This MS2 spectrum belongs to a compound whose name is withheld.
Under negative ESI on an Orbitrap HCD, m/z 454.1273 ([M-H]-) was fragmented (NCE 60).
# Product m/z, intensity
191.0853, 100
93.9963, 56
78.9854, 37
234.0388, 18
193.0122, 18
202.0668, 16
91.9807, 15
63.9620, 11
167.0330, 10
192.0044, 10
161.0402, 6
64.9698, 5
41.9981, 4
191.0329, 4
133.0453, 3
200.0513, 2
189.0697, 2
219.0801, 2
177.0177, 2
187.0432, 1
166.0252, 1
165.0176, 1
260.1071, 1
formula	C20H26FN3O4S2
smiles	C1CC(=O)N2C(C(=O)N3CCCCC3CNS(C)(=O)=O)CSC12c1ccc(F)cc1
